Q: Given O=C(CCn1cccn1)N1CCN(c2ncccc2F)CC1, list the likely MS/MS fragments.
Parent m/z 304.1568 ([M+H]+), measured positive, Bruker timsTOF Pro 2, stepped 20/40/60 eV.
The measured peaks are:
{123.0560, 100} [C6H7N2O+]
{236.1200, 79} [C12H15FN3O+]
{139.0670, 53} [C7H8FN2+]
{182.1095, 21} [C9H13FN3+]
{304.1577, 14} [C15H19FN5O+]
{165.0829, 11} [C9H10FN2+]
{193.0778, 7} [C10H10FN2O+]
{69.0456, 7} [C3H5N2+]
CCS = 172.1
